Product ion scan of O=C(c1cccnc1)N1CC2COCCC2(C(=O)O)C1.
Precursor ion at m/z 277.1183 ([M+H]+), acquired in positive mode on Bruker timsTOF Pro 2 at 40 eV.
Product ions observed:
strong (>30%): 108.0449
medium (5-30%): 277.1191 106.0292 80.0500 78.0344
weak (<5%): 126.0557 124.0761 82.0657
Ion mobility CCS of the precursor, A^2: 168.2
